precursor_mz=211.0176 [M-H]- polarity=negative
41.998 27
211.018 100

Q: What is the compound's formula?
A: C8H8N2O3S
Q: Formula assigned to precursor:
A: C8H7N2O3S-
Q: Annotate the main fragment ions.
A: 41.998 CNO-
Q: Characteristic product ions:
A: 41.998 = cyanate
Q: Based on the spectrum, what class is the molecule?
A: Benzene and substituted derivatives / Sulfanilides
Q: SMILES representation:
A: O=C1CN(c2ccccc2)S(=O)(=O)N1
Q: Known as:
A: PTP1B-IN-1
Q: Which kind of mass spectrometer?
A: Orbitrap ID-X
Q: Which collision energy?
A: 20% (normalized)
